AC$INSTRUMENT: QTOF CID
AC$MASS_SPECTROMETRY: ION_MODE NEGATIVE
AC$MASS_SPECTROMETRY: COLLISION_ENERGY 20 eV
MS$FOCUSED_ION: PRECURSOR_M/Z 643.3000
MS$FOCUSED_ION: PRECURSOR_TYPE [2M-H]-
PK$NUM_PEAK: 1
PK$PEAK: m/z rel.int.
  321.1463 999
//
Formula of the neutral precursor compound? C16H22N2O5. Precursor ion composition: C32H43N4O10-. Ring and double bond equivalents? 7.
